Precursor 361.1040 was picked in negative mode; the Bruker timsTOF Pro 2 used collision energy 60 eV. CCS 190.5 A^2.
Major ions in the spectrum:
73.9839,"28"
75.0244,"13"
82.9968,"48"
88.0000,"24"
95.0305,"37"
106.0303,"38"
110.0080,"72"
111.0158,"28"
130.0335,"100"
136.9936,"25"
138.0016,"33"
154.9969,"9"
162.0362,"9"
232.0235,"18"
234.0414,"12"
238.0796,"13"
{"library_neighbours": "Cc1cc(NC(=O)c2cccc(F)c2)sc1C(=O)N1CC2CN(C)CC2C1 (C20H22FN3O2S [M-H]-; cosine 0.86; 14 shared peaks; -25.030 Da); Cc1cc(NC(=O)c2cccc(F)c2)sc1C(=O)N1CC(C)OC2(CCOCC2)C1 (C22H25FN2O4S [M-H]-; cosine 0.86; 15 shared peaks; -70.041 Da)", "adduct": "[M-H]-", "candidate_formulas": "C12H19ClN6O5 (+2.0 ppm), C10H18N8O5S (-2.2 ppm), C9H24FN6O2PS2 (-3.0 ppm), C18H19FN2O3S (+3.4 ppm), C14H23F4O2PS (+5.6 ppm); 116 CHNOPSFCl formulas within 10 ppm", "formula": "C18H19FN2O3S", "precursor_ion": "C18H18FN2O3S-", "smiles": "O=C(Nc1cc(C)c(C(=O)N2CCOC(C)C2)s1)c1cccc(F)c1"}
